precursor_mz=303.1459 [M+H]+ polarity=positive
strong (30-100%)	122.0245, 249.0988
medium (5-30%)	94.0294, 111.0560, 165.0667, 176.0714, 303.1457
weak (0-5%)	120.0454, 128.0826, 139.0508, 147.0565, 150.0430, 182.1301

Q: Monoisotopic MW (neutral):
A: 302.1379
Q: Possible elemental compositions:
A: C15H18N4O3 (+2.4 ppm), C13H23N2O4P (-3.0 ppm), C9H19N8O2P (+5.8 ppm), C10H18F4N4O2 (+6.7 ppm), C12H22N4O3S (-8.7 ppm); 32 CHNOPSFCl formulas within 10 ppm
Q: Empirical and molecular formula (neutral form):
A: C15H18N4O3
Q: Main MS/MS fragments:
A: 249.0988 C11H13N4O3+; 176.0714 C10H10NO2+; 165.0667 C8H9N2O2+; 122.0245 C6H4NO2+; 94.0294 C5H4NO+
Q: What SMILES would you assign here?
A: Cc1noc(C(C)NC(=O)c2ccc(OCC3CC3)nc2)n1
Q: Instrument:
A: Bruker timsTOF Pro 2
Q: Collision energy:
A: stepped 20/40/60 eV
Q: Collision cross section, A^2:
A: 180.3
